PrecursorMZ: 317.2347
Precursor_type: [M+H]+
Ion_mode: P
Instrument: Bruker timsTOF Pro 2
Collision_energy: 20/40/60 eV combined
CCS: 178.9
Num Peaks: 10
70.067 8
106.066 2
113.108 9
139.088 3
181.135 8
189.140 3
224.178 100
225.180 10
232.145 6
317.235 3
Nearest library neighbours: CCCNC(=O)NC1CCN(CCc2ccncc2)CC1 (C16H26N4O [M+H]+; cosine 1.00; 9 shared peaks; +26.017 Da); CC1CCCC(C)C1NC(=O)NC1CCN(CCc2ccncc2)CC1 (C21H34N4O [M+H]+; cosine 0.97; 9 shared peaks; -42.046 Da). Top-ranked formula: C18H28N4O. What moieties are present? tertiary amine, urea, pyridine, piperidine. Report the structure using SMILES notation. N(C(=O)NCC1CCC1)C1CCN(CCc2ccncc2)CC1. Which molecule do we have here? 3-(cyclobutylmethyl)-1-{1-[2-(pyridin-4-yl)ethyl]piperidin-4-yl}urea.
